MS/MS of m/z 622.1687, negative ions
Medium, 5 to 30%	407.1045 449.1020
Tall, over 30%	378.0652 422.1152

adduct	[M-H]-
neutral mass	623.1762
candidate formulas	C29H27F2N7O5S (-0.4 ppm), C37H28F3NO3S (+2.9 ppm), C28H32ClF2N5O5S (-3.4 ppm); 426 CHNOPSFCl formulas within 5 ppm
formula	C29H27F2N7O5S
class	Benzene and substituted derivatives / N-phenylureas
smiles	c1ccc(F)c(Cn2c(=O)n(-c3ccc(OC)nn3)c(=O)c3c(CN(C)C)c(-c4ccc(NC(=O)NOC)cc4)sc32)c1F
name	Relugolix
instrument	Orbitrap ID-X
collision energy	NCE 30%
